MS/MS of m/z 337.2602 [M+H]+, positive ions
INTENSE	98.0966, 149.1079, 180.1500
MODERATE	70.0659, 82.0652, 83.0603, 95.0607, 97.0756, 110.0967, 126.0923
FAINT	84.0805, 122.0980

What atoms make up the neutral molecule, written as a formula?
C18H32N4O2
Note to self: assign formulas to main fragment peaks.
180.1500 C10H18N3+; 149.1079 C9H13N2+; 98.0966 C6H12N+
Candidate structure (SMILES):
COC1(CNCC2CCCN(C)C2c2cncn2C)CCOCC1
Instrument:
Bruker timsTOF Pro 2
CE:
40 eV
Collision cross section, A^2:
179.0
